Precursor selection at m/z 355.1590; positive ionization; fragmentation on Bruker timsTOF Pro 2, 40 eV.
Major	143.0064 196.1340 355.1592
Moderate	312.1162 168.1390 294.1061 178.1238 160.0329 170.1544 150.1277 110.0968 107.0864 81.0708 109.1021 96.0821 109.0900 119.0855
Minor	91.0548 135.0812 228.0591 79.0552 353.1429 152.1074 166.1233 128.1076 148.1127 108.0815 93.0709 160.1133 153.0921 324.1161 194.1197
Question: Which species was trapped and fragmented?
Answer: [M+H]+
Question: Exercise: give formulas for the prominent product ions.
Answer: 312.1162 C16H20ClFNO2+, 294.1061 C16H18ClFNO+, 196.1340 C11H18NO2+, 170.1544 C10H20NO+, 168.1390 C10H18NO+, 160.0329 C7H8ClFN+, 150.1277 C10H16N+, 143.0064 C7H5ClF+
Question: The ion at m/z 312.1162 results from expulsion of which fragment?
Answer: C2H5N
Question: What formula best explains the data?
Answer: C18H24ClFN2O2
Question: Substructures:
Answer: amide; tertiary amine; benzene ring; piperidine; aryl fluoride; aryl chloride
Question: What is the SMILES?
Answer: C1(C2CCN(C)CC2)OCCC1C(=O)NCc1c(F)cccc1Cl
